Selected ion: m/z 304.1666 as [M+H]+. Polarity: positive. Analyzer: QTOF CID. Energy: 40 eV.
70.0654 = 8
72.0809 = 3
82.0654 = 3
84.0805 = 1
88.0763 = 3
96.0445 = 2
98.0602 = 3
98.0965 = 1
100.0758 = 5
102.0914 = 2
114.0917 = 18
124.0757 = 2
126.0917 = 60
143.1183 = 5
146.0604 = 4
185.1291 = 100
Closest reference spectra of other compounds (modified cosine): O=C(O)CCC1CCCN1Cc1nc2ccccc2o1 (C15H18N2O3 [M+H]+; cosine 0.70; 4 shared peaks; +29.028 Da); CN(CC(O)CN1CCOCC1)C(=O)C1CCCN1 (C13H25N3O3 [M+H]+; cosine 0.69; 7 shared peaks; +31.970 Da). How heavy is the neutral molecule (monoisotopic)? 303.1583. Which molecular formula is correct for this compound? C16H21N3O3. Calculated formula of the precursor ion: C16H22N3O3+. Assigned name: N-({4-[1-(1,3-benzoxazol-2-yl)ethyl]morpholin-2-yl}methyl)acetamide. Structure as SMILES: CC(=O)NCC1CN(C(C)c2nc3ccccc3o2)CCO1.
